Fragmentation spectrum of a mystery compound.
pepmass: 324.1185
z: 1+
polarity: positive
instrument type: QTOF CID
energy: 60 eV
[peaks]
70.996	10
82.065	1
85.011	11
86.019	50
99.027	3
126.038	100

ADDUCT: [M+H]+
FORMULA: C15H18FN3O2S
SMILES: c1(OCCNC(=O)NCc2nc(C)c(C)s2)cccc(F)c1
NAME: 3-[(4,5-dimethyl-1,3-thiazol-2-yl)methyl]-1-[2-(3-fluorophenoxy)ethyl]urea
